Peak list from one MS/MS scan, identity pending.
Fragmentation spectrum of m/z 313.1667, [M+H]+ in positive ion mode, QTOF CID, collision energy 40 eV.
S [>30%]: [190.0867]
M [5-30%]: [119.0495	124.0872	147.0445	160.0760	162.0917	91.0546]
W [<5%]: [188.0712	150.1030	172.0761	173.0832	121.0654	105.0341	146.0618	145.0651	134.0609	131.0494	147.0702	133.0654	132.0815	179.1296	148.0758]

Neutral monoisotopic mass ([M+H]+): 313.1667 - 1.0073 = 312.1594 Da
Got 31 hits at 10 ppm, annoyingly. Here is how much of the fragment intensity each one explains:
C10H20N10S +0.4 ppm, 100%
C17H20N4O2 +2.6 ppm, 99%
C12H21ClN8 +5.3 ppm, 100%
C10H17FN10O +7.5 ppm, 99%
Both C17H20N4O2 and C10H20N10S account for the product ions equally. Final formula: C17H20N4O2 (+2.6 ppm, RDBE 10).
Peak-by-peak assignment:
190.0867 C11H12NO2+, loss of C6H9N3
188.0712 C11H10NO2+, loss of C6H11N3
162.0917 C10H12NO+, loss of C7H9N3O
160.0760 C10H10NO+, loss of C7H11N3O
150.1030 C8H12N3+, loss of C9H9NO2
147.0445 C9H7O2+, loss of C8H14N4
124.0872 C6H10N3+, loss of C11H11NO2
119.0495 C8H7O+, loss of C9H14N4O
91.0546 C7H7+, loss of C10H14N4O2; benzyl/tropylium
Interpreted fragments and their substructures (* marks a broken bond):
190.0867 *CCN1Cc2ccccc2OCC1=O
188.0712 *CCN1Cc2ccccc2OCC1=O
150.1030 *CCNc1cc(C)nc(C)n1
147.0445 *Cc1ccccc1OCC(*)=O
The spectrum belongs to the C17H20N4O2 compound Cc1cc(NCCN2Cc3ccccc3OCC2=O)nc(C)n1.
